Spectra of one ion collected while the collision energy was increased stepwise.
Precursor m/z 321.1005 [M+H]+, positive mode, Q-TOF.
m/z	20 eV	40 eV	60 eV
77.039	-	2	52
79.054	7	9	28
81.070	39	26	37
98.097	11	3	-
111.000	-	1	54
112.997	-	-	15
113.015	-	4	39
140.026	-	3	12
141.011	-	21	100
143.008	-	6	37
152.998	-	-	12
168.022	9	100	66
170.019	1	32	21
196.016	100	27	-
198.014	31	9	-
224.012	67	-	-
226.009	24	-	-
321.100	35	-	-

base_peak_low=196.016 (C9H7ClNO2+); base_peak_high=141.011 (C7H6ClO+)
Formula	C16H17ClN2O3
Smiles	O=C(CN1C(=O)COc2ccc(Cl)cc21)NC1CC2CC2C1
